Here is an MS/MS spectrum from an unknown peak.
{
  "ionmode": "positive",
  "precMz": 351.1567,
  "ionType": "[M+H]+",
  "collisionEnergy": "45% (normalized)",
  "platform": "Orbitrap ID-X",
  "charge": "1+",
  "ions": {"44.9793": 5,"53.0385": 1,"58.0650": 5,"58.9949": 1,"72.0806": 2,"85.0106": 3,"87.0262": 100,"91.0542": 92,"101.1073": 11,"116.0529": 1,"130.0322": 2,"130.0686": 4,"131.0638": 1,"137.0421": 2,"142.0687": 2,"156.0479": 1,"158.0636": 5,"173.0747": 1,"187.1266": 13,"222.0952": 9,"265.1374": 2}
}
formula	C18H26N2OS2
smiles	O=C(CSCc1ccccc1)N1CCCN(C2CCSC2)CC1
